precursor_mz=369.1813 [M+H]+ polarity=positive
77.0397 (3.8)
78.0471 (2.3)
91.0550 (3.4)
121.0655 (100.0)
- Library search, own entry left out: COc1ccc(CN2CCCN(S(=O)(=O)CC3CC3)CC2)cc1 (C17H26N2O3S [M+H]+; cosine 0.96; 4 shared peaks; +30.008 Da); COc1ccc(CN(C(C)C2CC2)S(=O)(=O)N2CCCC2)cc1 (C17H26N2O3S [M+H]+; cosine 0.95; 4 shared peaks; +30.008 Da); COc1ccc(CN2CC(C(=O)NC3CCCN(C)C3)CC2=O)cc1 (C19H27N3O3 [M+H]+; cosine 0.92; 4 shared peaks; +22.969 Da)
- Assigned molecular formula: C21H24N2O4
- State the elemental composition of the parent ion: C21H25N2O4+
- Assigned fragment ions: 121.0655 C8H9O+, 91.0550 C7H7+, 77.0397 C6H5+
- Annotation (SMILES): COc1ccc(CN2CCCN(C(=O)c3cccc(C(=O)O)c3)CC2)cc1
- Instrument: Bruker timsTOF Pro 2
- CE: 20/40/60 eV combined
- Collision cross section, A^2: 187.4
